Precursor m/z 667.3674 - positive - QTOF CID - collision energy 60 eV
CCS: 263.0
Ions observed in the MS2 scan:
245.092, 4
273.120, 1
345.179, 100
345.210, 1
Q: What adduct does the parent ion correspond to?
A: [2M+Na]+
Q: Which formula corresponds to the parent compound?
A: C17H26N2O4
Q: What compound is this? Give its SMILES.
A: CCOC1CC(NC(=O)CCCNC(=O)c2ccco2)C1(C)C
